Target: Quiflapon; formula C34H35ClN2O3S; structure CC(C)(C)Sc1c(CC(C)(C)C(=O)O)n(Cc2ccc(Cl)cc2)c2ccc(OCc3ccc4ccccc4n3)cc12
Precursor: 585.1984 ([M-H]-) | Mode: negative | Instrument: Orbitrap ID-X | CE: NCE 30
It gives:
large, > 30 %: m/z 342.0709
medium, 5–30 %: m/z 89.0426 368.0502 373.1365 443.1316 495.0926 510.1165 585.1975
